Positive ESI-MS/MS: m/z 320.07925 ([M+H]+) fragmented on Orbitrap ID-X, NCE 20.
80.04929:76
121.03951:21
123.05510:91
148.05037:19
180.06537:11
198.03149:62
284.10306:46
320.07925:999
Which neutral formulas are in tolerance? C15H14ClN3O3 (-1.2 ppm), C11H18ClF3NO2P (+1.2 ppm), C11H12F3N5OS (+1.6 ppm), C10H14ClF4N3O2 (+2.8 ppm), C14H6FN9 (-3.3 ppm); 31 CHNOPSFCl formulas within 5 ppm. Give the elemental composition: C15H14ClN3O3. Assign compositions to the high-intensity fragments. 284.10306 C15H14N3O3+, 198.03149 C9H9ClNO2+, 123.05510 C6H7N2O+, 80.04929 C5H6N+. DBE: 10. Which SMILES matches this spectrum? COc1cc(Cl)c(C=NNC(=O)c2ccncc2)cc1OC.
